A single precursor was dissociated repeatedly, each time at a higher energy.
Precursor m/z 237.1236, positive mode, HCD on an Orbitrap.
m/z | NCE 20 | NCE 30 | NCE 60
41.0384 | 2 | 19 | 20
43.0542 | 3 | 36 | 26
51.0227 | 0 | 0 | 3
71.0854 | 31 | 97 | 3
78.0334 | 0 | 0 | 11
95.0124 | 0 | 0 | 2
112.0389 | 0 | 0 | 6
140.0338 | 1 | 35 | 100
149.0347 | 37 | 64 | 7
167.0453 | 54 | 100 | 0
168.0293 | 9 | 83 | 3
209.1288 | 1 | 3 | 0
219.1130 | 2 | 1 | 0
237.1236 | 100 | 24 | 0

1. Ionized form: [M+H]+
2. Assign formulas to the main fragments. 167.0453 C7H7N2O3+, 149.0347 C7H5N2O2+, 78.0334 C5H4N+, 71.0854 C5H11+, 43.0542 C3H7+, 41.0384 C3H5+
3. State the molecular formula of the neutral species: C12H16N2O3
4. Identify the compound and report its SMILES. CC(C)(C)CNC(=O)c1ccc(C(=O)O)cn1
